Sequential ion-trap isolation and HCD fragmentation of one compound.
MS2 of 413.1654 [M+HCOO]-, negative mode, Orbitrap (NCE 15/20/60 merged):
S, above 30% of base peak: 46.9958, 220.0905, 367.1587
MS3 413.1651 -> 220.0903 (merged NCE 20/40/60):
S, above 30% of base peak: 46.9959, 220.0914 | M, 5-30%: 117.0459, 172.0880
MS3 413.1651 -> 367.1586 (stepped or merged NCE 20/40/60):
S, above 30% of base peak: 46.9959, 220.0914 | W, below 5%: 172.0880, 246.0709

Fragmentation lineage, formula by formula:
C21H25N4O3S- -(C10H11NO3)-> C11H14N3S-
C21H25N4O3S- -(CH2O2)-> C20H23N4OS-
FORMULA	C20H24N4OS
SMILES	CSCCC(NC(=O)NCCc1ccccc1)c1nc2ccccc2[nH]1
